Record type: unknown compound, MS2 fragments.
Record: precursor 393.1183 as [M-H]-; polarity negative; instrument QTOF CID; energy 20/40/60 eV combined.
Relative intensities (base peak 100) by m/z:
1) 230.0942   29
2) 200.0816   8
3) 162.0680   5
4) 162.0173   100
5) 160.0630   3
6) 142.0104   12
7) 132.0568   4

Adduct [M-H]- -> M = 393.1183 + 1.0073 = 394.1256 Da
formula_candidates=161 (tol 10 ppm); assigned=C18H17F3N4O3; error=+0.8 ppm; rdbe=11
Assign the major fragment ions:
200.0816 C11H10N3O-, loss of C7H6F3NO2
162.0173 C6H3F3NO-, loss of C12H13N3O2
142.0104 C6H2F2NO-, loss of C12H14FN3O2
132.0568 C7H6N3-, loss of C11H10F3NO3
Portions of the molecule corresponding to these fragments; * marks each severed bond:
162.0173 *Oc1ncccc1C(F)(F)F
The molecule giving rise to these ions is O=C(NCCOc1ncccc1C(F)(F)F)c1ccnc(NC(=O)C2CC2)c1 (C18H17F3N4O3).
